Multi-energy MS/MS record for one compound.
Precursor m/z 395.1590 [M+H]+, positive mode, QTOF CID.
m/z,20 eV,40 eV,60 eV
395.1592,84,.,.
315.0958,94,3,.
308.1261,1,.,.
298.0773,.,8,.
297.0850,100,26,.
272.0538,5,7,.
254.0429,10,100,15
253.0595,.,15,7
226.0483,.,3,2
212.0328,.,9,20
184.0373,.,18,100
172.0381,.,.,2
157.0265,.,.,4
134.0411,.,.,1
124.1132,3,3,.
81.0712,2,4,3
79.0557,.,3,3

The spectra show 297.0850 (C14H12F3N2O2+) as the strongest signal at low energy, with 184.0373 (C9H5F3N+) taking its place at high energy.
- Formula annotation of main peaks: 315.0958 C14H14F3N2O3+; 297.0850 C14H12F3N2O2+; 254.0429 C12H7F3NO2+; 253.0595 C12H8F3N2O+; 212.0328 C10H5F3NO+; 184.0373 C9H5F3N+
- What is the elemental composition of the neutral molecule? C20H21F3N2O3
- Molecular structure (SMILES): Cc1oc(-c2cccc(C(F)(F)F)c2)nc1C(=O)N1CCOC2(CCCC2)C1
